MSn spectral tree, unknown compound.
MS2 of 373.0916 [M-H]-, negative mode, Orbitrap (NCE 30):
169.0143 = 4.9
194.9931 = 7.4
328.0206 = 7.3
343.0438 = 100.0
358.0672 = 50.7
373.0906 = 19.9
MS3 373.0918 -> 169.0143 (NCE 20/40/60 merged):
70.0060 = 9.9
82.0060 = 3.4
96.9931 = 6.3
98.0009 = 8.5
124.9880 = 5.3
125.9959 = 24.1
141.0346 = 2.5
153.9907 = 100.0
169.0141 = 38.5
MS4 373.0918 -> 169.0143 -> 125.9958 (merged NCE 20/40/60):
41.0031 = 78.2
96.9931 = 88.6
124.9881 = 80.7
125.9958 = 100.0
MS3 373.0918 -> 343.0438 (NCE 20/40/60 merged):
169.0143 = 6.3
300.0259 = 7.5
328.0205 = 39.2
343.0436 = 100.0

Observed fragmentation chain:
C19H17O8- -(C2H6)-> C17H11O8-
- MolecularFormula: C19H18O8
- Classification: Phenylpropanoids and polyketides > Flavonoids > O-methylated flavonoids
- What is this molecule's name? Skullcapflavone II
- Structure, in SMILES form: COc1cccc(O)c1-c1cc(=O)c2c(O)c(OC)c(OC)c(OC)c2o1
- Source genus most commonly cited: Scutellaria
